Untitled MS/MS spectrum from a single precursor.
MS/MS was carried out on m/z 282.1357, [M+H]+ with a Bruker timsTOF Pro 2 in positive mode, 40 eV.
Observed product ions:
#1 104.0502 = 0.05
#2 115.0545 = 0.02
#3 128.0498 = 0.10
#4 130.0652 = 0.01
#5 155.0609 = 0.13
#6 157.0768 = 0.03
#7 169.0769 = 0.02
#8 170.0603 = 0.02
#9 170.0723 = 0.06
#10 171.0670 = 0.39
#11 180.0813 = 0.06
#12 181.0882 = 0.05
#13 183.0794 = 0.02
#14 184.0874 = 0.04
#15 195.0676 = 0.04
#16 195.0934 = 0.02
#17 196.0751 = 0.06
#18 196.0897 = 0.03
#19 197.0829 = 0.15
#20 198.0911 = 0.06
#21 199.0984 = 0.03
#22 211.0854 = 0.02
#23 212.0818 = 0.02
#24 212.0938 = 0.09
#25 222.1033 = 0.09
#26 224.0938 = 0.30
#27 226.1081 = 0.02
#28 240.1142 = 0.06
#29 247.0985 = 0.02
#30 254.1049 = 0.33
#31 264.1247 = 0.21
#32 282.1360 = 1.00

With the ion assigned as [M+H]+, the free molecule has mass 282.1357 - 1.0073 = 281.1284.
The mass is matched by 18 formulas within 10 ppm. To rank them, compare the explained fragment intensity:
C15H15N5O +2.7 ppm, 98%
C11H20FNO6 +3.4 ppm, 68%
C12H24FNOS2 +0.3 ppm, 67%
C7H16F5N5O +3.3 ppm, 54%
C15H15N5O (+2.7 ppm, RDBE 11) gives the best fit to the product ions.
Fragment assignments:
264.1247 C15H14N5+, loss of water (H2O)
254.1049 C13H12N5O+, loss of ethylene (C2H4)
224.0938 C12H10N5+, loss of C3H6O
197.0829 C11H9N4+, loss of C4H7NO
171.0670 C9H7N4+, loss of C6H9NO
Each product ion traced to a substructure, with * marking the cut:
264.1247 *C1CCN(c2cc(-c3ccccc3)nc3ncnn23)C1
254.1049 *C(O)CN(*)c1cc(-c2ccccc2)nc2ncnn12
197.0829 *c1cc(-c2ccccc2)nc2ncnn12
Compound: OC1CCN(c2cc(-c3ccccc3)nc3ncnn23)C1; Formula: C15H15N5O
